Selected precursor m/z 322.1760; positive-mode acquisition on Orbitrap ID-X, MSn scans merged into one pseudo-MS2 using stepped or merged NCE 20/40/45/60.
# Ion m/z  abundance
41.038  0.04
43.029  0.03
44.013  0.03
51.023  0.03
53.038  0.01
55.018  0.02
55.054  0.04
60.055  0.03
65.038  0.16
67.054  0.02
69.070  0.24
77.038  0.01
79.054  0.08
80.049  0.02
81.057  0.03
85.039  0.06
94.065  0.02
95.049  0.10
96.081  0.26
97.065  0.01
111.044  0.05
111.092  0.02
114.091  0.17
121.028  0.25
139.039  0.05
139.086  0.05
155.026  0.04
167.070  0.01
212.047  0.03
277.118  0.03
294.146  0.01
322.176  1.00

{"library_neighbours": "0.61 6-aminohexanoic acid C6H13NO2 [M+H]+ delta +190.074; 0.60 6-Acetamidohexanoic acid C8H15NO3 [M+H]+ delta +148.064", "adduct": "[M+H]+", "neutral_mass": "321.1689", "candidate_formulas": "C14H25F2N3OS (+0.3 ppm), C16H23N3O4 (-0.4 ppm), C11H24ClN7O2 (+2.3 ppm), C9H20FN9O3 (+4.4 ppm), C17H19N7 (-4.6 ppm); 12 CHNOPSFCl formulas within 5 ppm", "formula": "C16H23N3O4", "precursor_ion": "C16H24N3O4+", "class": "Benzoic acids and derivatives", "groups": "ester; guanidine; benzene ring", "name": "gabexate", "smiles": "CCOC(=O)c1ccc(OC(=O)CCCCCN=C(N)N)cc1"}
